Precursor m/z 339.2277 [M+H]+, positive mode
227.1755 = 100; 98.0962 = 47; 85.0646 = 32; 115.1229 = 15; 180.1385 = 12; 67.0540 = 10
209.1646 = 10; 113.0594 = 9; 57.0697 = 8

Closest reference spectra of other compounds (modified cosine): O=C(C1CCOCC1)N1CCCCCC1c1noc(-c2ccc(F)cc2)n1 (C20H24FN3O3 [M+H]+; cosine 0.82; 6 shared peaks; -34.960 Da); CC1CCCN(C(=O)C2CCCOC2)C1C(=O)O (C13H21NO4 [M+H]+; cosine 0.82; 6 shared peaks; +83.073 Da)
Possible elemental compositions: C16H32F2N2OS (+0.2 ppm), C18H30N2O4 (-0.4 ppm), C13H31ClN6O2 (+2.1 ppm), C19H26N6 (-4.4 ppm); 11 CHNOPSFCl formulas within 5 ppm
MolecularFormula: C18H30N2O4
Assign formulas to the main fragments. 227.1755 C12H23N2O2+; 180.1385 C11H18NO+; 115.1229 C6H15N2+; 98.0962 C6H12N+; 85.0646 C5H9O+
Notable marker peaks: 57.0697 = butyl cation
Can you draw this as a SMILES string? CC1(CNC(=O)C2CCCOC2)CCN(C(=O)C2CCCOC2)C1
Instrument: Orbitrap ID-X
Energy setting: NCE 45%
